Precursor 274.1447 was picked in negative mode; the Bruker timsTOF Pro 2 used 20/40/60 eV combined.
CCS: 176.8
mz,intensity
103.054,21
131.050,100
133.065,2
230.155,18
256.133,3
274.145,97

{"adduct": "[M-H]-", "fragments": "256.133 C16H18NO2-; 230.155 C15H20NO-; 131.050 C9H7O-; 103.054 C8H7-", "formula": "C16H21NO3", "rdbe": "7", "groups": "carboxylic acid, amide, benzene ring, pyrrolidine", "smiles": "CCC1CCN(C(=O)CCc2ccccc2C(=O)O)C1"}
